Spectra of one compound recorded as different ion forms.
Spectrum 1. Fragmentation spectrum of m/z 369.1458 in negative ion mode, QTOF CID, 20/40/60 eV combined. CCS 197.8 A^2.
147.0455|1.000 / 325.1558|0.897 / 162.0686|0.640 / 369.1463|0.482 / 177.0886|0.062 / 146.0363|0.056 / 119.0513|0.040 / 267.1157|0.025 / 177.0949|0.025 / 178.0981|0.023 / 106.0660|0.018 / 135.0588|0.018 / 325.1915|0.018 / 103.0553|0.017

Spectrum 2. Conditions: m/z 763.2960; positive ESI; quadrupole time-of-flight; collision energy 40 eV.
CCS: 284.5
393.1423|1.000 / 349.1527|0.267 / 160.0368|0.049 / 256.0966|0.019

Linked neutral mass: 370.1531 from 369.1458 as [M-H]-; 370.1534 from 763.2960 as [2M+Na]+
What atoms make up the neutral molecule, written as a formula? C20H22N2O5
Q: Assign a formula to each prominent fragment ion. from the [M-H]- precursor, 325.1558 C19H21N2O3-, 162.0686 C10H10O2-, 147.0455 C9H7O2-, 146.0363 C9H6O2-, 119.0513 C8H7O-
Can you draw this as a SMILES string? COc1cc2c(cc1OC)C(CC(=O)O)N(C(=O)c1cccc(C)n1)CC2
Identified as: 2-[6,7-dimethoxy-2-(6-methylpyridine-2-carbonyl)-1,2,3,4-tetrahydroisoquinolin-1-yl]acetic acid
